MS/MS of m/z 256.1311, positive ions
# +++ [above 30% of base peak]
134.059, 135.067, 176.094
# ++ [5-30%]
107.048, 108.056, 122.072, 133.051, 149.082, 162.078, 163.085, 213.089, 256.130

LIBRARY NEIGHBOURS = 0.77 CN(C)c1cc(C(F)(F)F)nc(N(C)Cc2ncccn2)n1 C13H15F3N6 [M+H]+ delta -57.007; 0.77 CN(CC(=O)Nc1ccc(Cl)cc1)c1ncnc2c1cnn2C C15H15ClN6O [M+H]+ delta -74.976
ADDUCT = [M+H]+
NEUTRAL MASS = 255.1232
CANDIDATE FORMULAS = C12H13N7 (+2.3 ppm), C8H18FN3O5 (+3.0 ppm), C11H18ClN5 (-4.9 ppm), C6H15F2N7O2 (-6.7 ppm), C7H19FN5O2P (-8.7 ppm); 17 CHNOPSFCl formulas within 10 ppm
FORMULA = C12H13N7
SMILES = CN(Cc1ncccn1)c1ncnc2c1ncn2C
NAME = N,9-dimethyl-N-[(pyrimidin-2-yl)methyl]-9H-purin-6-amine
INSTRUMENT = Bruker timsTOF Pro 2
COLLISION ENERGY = 40 eV
CCS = 151.0
